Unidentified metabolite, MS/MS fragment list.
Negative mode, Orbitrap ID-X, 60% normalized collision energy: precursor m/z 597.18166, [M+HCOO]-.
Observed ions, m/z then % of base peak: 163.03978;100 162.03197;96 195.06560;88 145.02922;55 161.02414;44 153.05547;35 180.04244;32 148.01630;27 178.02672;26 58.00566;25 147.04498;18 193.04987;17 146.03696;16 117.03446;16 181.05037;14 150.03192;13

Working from [M+HCOO]-: M = 597.18166 - 44.9982 = 552.1835 Da.
Against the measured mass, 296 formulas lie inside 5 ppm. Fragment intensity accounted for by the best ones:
C32H34Cl2O4 +0.1 ppm, 100%
C39H24N2O2 -0.6 ppm, 100%
C26H32O13 -1.5 ppm, 100%
Tied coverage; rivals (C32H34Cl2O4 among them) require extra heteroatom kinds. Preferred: C26H32O13, -1.5 ppm, RDBE 11.
Given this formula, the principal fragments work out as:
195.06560 C10H11O4-, loss of C17H22O11
180.04244 C9H8O4-, loss of C18H25O11
178.02672 C9H6O4-, loss of C18H27O11
163.03978 C9H7O3-, loss of C18H26O12
162.03197 C9H6O3-, loss of C18H27O12
161.02414 C9H5O3-, loss of C18H28O12
153.05547 C8H9O3-, loss of C19H24O12
148.01630 C8H4O3-, loss of C19H29O12
145.02922 C9H5O2-, loss of C18H28O13
For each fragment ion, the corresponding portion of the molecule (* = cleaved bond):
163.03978 *COC(*)c1ccc(O)c(OC)c1
153.05547 *OC(*)c1ccc(O)c(OC)c1
Which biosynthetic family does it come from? Shikimates and Phenylpropanoids; Lignans; Furofuranoid lignans
Taken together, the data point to Prinsepiol-4-O-Beta-D-Glucopyranoside (C26H32O13; COc1cc(C2OCC3(O)C(c4ccc(OC5OC(CO)C(O)C(O)C5O)c(OC)c4)OCC23O)ccc1O).
